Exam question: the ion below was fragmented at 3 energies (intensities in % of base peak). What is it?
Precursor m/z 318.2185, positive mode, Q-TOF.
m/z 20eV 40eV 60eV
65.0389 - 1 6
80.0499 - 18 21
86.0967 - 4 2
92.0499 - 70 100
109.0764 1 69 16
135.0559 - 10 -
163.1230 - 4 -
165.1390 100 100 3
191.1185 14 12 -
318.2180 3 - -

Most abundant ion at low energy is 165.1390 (C10H17N2+); at high energy it is 92.0499 (C6H6N+).
Adduct: [M+H]+. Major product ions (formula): 191.1185 C11H15N2O+; 165.1390 C10H17N2+; 109.0764 C6H9N2+; 92.0499 C6H6N+; 80.0499 C5H6N+. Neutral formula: C18H27N3O2. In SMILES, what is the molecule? CC(C)CN(Cc1ccccn1)C(=O)NC1CC12CCOCC2.
